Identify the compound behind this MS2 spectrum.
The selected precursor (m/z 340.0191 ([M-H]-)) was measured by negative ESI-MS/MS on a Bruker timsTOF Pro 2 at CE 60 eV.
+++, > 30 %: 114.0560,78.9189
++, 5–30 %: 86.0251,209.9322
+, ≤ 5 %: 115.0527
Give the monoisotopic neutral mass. 341.0263
What's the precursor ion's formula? C14H15BrNO4-
Can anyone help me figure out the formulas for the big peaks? 209.9322 C8H3BrO2-, 114.0560 C5H8NO2-, 86.0251 C3H4NO2-, 78.9189 Br-
Peak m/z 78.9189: Br-
What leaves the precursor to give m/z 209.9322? C6H12NO2
Characteristic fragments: 78.9189 = bromide
Empirical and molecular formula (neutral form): C14H16BrNO4
Q: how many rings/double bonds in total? 7
Does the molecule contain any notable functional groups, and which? carboxylic acid; amide; methoxy; benzene ring; aryl bromide
Enter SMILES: COc1ccc(Br)cc1CC(=O)N(CC(=O)O)C1CC1
